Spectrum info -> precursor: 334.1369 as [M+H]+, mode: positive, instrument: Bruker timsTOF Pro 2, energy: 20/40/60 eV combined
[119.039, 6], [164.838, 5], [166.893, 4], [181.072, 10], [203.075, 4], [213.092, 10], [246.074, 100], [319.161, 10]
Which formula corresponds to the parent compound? C17H17F2N3O2
SMILES: CN(CC(N)=O)C(=O)c1cccc(NCc2cc(F)ccc2F)c1
